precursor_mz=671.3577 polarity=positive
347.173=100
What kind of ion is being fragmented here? [2M+Na]+. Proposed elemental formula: C20H24N2O2. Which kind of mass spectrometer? Bruker timsTOF Pro 2. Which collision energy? 40 eV. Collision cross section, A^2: 258.8.
